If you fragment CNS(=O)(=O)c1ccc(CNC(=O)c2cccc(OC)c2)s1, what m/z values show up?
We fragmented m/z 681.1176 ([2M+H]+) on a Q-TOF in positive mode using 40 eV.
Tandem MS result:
121.0646 6
121.0680 4
126.0369 9
135.0448 100 C8H7O2+
152.0695 2 C8H10NO2+
164.0716 16 C9H10NO2+
190.0001 39 C6H8NO2S2+
